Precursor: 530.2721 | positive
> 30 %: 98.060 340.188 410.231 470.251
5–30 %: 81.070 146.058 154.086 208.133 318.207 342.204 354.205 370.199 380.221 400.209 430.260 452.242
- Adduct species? [M+Na]+
- Calc. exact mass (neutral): 507.2832
- Which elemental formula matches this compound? C27H41NO8
- Which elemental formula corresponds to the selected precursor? C27H41NNaO8+
- Top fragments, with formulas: 470.251 C25H37NNaO6+, 340.188 C19H27NNaO3+, 98.060 C5H8NO+
- Chemical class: Fatty Acyls
- NP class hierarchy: Fatty acids; Fatty amides; N-acyl amines
- What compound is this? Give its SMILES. CC(=O)OC(C)C=CC(=O)NC1CC(C)C(CC=C(C)C=CC2OC(C)(O)CC3(CO3)C2O)OC1C
- Which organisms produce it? Burkholderia thailandensis
- Instrument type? Orbitrap ID-X
- Energy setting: NCE 45
